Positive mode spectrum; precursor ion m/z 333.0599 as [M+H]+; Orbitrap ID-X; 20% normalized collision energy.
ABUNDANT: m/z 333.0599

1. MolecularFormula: C17H11ClF2N2O
